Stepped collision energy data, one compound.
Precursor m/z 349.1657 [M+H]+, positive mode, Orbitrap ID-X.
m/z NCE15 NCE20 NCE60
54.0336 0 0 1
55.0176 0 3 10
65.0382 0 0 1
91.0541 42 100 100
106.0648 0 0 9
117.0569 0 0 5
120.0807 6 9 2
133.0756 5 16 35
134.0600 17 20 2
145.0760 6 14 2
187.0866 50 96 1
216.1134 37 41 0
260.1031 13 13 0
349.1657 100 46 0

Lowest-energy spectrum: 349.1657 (C20H21N4O2+) on top. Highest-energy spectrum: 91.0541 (C7H7+) on top.
Formula: C20H20N4O2
Smiles: Cc1ccc(NC(=O)N2CC(c3nc(Cc4ccccc4)no3)C2)cc1
